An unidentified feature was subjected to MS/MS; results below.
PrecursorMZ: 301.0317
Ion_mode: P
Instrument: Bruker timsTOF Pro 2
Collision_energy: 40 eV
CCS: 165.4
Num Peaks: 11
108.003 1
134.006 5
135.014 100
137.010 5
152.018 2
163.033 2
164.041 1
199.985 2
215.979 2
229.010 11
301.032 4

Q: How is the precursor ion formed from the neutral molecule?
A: [M+H]+
Q: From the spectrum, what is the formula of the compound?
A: C11H12N2O4S2
Q: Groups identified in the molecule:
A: carboxylic acid, sulfonamide, benzene ring, thiazole
Q: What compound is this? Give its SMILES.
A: CC(C(=O)O)N(C)S(=O)(=O)c1ccc2ncsc2c1
Q: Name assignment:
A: 2-(N-methyl-1,3-benzothiazole-6-sulfonamido)propanoic acid
